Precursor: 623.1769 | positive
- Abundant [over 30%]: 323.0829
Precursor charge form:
[2M+Na]+
Suggest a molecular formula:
C16H16N2O2S
Precursor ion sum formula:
C32H32N4NaO4S2+
MS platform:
Bruker timsTOF Pro 2
Collision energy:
stepped 20/40/60 eV
CCS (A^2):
291.5
